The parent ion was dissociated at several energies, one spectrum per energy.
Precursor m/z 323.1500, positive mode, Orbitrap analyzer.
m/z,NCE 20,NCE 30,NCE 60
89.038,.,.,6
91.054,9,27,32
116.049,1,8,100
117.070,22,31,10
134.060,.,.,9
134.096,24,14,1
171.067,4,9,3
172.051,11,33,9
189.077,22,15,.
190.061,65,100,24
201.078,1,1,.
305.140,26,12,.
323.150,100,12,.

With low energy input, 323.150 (C18H19N4O2+) is the prominent product ion; with high energy input, 116.049 (C8H6N+) is.
{"adduct": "[M+H]+", "fragments": "305.140 C18H17N4O+, 189.077 C9H9N4O+, 172.051 C9H6N3O+, 134.096 C9H12N+, 117.070 C9H9+, 116.049 C8H6N+, 91.054 C7H7+", "formula": "C18H18N4O2", "smiles": "O=C(NC(CO)Cc1ccccc1)c1cc(-c2ccccn2)n[nH]1"}
